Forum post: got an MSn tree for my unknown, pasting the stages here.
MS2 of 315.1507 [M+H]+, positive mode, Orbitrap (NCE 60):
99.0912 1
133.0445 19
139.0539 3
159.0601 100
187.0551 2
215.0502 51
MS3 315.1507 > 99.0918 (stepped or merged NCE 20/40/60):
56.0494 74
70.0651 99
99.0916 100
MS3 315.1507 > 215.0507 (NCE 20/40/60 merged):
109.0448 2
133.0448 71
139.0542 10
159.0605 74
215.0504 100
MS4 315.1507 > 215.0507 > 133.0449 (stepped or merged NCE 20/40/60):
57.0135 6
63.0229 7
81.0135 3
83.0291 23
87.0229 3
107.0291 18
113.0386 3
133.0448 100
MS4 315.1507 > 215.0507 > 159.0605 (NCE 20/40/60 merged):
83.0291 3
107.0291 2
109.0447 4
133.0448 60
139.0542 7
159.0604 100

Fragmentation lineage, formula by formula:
C18H20FN2O2+ -(C13H9FO2)-> C5H11N2+
C18H20FN2O2+ -(C5H12N2)-> C13H8FO2+ -(C2O2)-> C11H8F+
1. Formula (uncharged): C18H19FN2O2
2. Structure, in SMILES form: O=C(c1ccc(Oc2ccc(F)cc2)cc1)N1CCCNCC1
